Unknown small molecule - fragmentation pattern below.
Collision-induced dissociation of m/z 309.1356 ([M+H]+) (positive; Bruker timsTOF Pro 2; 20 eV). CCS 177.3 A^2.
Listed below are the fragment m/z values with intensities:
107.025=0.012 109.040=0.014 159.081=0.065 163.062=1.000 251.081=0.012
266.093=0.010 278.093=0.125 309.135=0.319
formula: C17H16N4O2
smiles: N1(c2ncnc3onc(C)c23)CC=C(c2ccc(O)cc2)CC1
